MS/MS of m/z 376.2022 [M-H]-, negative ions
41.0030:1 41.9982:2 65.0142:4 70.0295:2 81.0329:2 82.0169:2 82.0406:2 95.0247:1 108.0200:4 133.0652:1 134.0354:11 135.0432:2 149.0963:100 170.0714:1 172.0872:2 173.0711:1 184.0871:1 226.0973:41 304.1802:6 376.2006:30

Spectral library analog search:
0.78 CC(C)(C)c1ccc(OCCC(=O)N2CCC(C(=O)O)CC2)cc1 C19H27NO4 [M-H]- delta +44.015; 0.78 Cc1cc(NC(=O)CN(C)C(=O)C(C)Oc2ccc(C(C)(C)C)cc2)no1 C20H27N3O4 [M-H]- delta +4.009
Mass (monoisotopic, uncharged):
377.2103
State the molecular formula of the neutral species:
C23H27N3O2
Annotated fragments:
304.1802 C20H22N3-; 226.0973 C13H12N3O-; 149.0963 C10H13O-; 134.0354 C6H4N3O-; 108.0200 C4H2N3O-; 65.0142 C3HN2-
Indicative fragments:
41.9982 = cyanate
What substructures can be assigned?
amide; benzene ring; pyrazole
What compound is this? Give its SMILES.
Cc1ccc(C(C)C)c(OC(C)C(=O)Nc2ccnn2Cc2ccccc2)c1
Which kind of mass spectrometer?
Orbitrap ID-X, MSn scans merged into one pseudo-MS2
Collision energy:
stepped or merged NCE 20/30/40/60
